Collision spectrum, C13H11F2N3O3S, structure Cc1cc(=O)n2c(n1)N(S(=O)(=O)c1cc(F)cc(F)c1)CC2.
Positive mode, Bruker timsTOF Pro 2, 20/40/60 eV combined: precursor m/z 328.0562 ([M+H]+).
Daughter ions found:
mz[108.056]=13; mz[124.064]=7; mz[150.067]=100; mz[328.057]=99
Ion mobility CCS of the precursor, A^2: 167.1
